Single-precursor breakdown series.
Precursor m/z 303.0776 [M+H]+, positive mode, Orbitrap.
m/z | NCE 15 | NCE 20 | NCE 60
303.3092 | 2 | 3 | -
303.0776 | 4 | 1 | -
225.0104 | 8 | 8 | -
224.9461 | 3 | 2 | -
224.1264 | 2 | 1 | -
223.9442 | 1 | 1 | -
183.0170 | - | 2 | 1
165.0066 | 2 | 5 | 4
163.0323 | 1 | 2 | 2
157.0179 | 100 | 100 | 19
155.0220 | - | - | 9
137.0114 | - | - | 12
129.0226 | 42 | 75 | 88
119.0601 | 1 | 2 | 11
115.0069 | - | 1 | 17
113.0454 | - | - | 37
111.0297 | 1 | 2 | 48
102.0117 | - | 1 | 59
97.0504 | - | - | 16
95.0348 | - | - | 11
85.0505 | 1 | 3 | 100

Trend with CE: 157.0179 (C4H5N4OS+) dominant early, 85.0505 (C2H5N4+) dominant late.
Question: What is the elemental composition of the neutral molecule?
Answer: C11H10N8OS
Question: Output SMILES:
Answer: O=C(CSc1nnnn1-c1ccccc1)Nc1ncn[nH]1
